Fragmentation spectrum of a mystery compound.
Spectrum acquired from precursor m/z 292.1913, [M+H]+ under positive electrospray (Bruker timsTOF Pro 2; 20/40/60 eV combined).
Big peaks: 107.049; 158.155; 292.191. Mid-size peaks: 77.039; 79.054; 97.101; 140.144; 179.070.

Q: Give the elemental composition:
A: C17H25NO3
Q: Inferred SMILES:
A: O=C(Cc1ccccc1O)N(CCO)CC1CCCCC1
